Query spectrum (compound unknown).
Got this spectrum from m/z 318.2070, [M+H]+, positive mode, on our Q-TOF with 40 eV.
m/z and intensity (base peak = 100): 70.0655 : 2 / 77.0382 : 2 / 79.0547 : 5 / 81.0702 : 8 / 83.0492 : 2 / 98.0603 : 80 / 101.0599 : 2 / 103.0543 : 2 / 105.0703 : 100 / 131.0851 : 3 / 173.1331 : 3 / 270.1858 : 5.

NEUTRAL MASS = 317.1991
FRAGMENTS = 105.0703 C8H9+, 98.0603 C5H8NO+, 81.0702 C6H9+
FORMULA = C19H27NO3
RDBE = 7
SMILES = Cc1cccc(C2(CNC(=O)C3(O)CCOCC3)CCCC2)c1
NAME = 4-hydroxy-N-{[1-(3-methylphenyl)cyclopentyl]methyl}oxane-4-carboxamide
